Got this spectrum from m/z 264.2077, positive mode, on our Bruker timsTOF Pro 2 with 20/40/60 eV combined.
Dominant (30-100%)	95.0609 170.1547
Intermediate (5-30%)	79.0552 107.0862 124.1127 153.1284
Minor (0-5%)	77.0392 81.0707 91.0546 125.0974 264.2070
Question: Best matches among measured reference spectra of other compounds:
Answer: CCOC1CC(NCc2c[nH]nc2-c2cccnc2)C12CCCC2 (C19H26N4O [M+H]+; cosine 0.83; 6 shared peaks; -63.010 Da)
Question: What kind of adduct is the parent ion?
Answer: [M+H]+
Question: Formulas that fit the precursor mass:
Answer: C12H26FN3O2 (-1.8 ppm), C15H25N3O (+2.5 ppm), C13H30NO2P (-3.8 ppm); 5 CHNOPSFCl formulas within 10 ppm
Question: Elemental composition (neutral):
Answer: C15H25N3O
Question: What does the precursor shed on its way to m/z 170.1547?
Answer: C5H6N2
Question: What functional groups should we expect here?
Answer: secondary amine, pyrazole
Question: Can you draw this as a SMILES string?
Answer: CCOC1CC(NCc2c[nH]nc2C)C12CCCC2
